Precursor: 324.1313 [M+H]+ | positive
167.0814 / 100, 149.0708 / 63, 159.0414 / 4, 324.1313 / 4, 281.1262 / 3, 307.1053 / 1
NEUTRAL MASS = 323.1245
FORMULA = C16H16F3N3O
PRECURSOR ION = C16H17F3N3O+
FRAGMENTS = 159.0414 C8H6F3+; 149.0708 C8H9N2O+
GROUPS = amide, benzene ring, pyrazole, trifluoromethyl
NAME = N-{[3-(TRIFLUOROMETHYL)PHENYL]METHYL}-4H,5H,6H,7H-PYRAZOLO[1,5-A]PYRIDINE-2-CARBOXAMIDE
SMILES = C(F)(F)(F)c1cccc(CNC(=O)c2cc3n(n2)CCCC3)c1
INSTRUMENT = Orbitrap ID-X
COLLISION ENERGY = 30% (normalized)
